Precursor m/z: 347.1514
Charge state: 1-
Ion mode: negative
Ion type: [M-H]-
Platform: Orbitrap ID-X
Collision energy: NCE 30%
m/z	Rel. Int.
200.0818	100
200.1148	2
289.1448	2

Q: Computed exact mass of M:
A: 348.1586
Q: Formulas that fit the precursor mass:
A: C20H20N4O2 (+0.1 ppm), C13H25F4N2O2P (-0.9 ppm), C10H26F2N6OS2 (+2.6 ppm), C11H26ClFN4O5 (+3.2 ppm), C9H23ClF2N8O2 (-4.0 ppm); 30 CHNOPSFCl formulas within 5 ppm
Q: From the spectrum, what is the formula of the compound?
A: C20H20N4O2
Q: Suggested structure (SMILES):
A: CCc1cc(=O)n(CC(=O)Nc2ccccc2C)c(-c2ccncc2)n1
